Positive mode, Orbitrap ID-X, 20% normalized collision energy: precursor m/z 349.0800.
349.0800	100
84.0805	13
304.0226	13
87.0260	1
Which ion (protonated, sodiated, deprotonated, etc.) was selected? [M+H]+. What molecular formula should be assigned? C14H21ClN2O2S2. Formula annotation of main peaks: 304.0226 C12H15ClNO2S2+; 84.0805 C5H10N+. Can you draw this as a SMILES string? c1(S(=O)(=O)N2CCCSCC2CN(C)C)cccc(Cl)c1.
